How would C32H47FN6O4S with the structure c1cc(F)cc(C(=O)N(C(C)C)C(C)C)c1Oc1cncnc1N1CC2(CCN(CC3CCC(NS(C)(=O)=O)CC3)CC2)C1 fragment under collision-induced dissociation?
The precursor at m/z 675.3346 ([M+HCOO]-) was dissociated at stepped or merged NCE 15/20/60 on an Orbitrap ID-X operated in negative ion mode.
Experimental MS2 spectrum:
63.962;15.2 [O2S-],64.970;8.8 [HO2S-],78.985;3.4 [CH3O2S-],93.996;7.6 [CH4NO2S-],109.028;5.0,122.036;3.3 [C5H4N3O-],174.059;5.8 [C7H12NO2S-],230.036;8.4,285.163;3.5 [C14H25N2O2S-],287.094;16.6,440.245;10.3,629.327;100.0 [C32H46FN6O4S-]
